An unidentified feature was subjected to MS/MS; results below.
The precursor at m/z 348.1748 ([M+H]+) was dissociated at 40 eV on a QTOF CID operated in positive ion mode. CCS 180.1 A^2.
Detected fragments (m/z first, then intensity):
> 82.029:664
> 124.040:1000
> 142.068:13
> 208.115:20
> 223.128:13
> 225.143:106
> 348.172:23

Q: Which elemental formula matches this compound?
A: C18H25N3O2S
Q: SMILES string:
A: Cc1noc(C)c1C(=O)N1CCC(c2nc(C(C)(C)C)cs2)CC1
